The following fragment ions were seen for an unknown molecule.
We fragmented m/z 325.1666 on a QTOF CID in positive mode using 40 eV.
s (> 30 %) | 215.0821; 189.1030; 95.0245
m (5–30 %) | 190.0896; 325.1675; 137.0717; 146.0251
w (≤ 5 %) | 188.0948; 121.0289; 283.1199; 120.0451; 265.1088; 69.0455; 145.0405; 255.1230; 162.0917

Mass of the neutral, [M+H]+ basis: 325.1666 - 1.0073 = 324.1593 Da
Searched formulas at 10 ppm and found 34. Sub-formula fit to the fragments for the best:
C9H22FN8O2P +1.8 ppm, 82%
C18H20N4O2 +2.2 ppm, 89%
C13H21ClN8 +4.8 ppm, 84%
C13H20F4N4O +6.2 ppm, 68%
C11H17FN10O +6.9 ppm, 86%
Note: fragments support C18H20N4O2 best. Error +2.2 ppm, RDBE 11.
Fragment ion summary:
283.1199 C15H15N4O2+, loss of propene (C3H6)
215.0821 C12H11N2O2+, loss of C6H10N2
189.1030 C11H13N2O+, loss of C7H8N2O
188.0948 C11H12N2O+, loss of C7H9N2O
137.0717 C7H9N2O+, loss of C11H12N2O
120.0451 C7H6NO+, loss of C11H15N3O
95.0245 C4H3N2O+, loss of C14H18N2O
Bond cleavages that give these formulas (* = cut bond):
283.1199 *n1ccc(C(=O)Nc2ccc(-c3nc(C)c(C)o3)cc2)n1
215.0821 *C(=O)Nc1ccc(-c2nc(C)c(C)o2)cc1
189.1030 *Nc1ccc(-c2nc(C)c(C)o2)cc1
188.0948 *Nc1ccc(-c2nc(C)c(C)o2)cc1
Assigned: N-[4-(4,5-dimethyl-1,3-oxazol-2-yl)phenyl]-1-(propan-2-yl)-1H-pyrazole-3-carboxamide / C18H20N4O2 / Cc1nc(-c2ccc(NC(=O)c3ccn(C(C)C)n3)cc2)oc1C
